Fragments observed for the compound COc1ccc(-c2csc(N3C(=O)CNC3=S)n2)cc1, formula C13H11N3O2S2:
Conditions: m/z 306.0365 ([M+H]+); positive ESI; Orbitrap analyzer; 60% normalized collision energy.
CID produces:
Ion m/z, rel. int., Ion
232.054, 999, C11H10N3OS+
164.029, 424, 
217.031, 267, 
150.013, 241, 
205.043, 159, C10H9N2OS+
219.059, 139, C11H11N2OS+
165.037, 125, 
224.020, 101, 
132.057, 92, 
46.995, 90, CH3S+
206.051, 81, C10H10N2OS+
175.009, 71, C9H5NOS+
